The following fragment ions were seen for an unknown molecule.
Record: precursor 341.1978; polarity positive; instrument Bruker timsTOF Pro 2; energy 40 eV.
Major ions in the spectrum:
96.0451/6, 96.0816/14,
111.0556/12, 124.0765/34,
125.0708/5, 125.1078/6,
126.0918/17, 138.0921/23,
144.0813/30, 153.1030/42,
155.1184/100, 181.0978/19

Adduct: [M+H]+
Formula: C19H24N4O2
Smiles: CN1CC2C(CCCN2C(=O)NCCc2cccc3[nH]ccc23)C1=O
